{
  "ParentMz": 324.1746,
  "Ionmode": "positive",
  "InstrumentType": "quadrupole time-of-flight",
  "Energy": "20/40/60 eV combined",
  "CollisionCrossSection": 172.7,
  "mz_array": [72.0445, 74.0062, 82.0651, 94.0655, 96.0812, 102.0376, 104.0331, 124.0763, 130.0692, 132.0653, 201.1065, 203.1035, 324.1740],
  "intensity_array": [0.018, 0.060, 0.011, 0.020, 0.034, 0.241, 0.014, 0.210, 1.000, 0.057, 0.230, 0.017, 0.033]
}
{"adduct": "[M+H]+", "formula": "C16H25N3O2S", "name": "1-[3-(1-methyl-1H-pyrrol-2-yl)morpholin-4-yl]-2-(thiomorpholin-4-yl)propan-1-one", "smiles": "N1(C(C)C(=O)N2CCOCC2c2cccn2C)CCSCC1"}
